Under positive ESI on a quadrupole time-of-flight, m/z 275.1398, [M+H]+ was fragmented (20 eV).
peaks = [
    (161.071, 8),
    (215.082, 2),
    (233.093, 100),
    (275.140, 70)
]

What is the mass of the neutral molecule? 274.1317. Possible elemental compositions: C15H18N2O3 (+2.8 ppm), C8H15FN8O2 (+8.5 ppm), C12H22N2O3S (-9.4 ppm); 19 CHNOPSFCl formulas within 10 ppm. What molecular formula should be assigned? C15H18N2O3. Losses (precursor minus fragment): C3H6 (propene) to 233.093. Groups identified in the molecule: ester; benzene ring; pyrimidine. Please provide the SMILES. Cc1cccc2c(=O)n(CCC(=O)OC(C)C)cnc12.
